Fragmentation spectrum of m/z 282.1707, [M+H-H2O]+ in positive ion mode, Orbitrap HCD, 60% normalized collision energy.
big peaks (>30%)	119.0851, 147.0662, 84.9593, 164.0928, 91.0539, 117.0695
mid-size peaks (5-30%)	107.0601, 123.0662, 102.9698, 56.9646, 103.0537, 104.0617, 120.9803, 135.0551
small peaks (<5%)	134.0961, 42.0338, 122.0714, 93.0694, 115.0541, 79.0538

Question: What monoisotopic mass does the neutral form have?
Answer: 299.1746
Question: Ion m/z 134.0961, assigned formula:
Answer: C9H12N+
Question: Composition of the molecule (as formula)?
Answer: C16H21N5O
Question: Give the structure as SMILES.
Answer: Cn1ccc(-c2[nH]ncc2C(=O)NC2CC23CCCCC3)n1
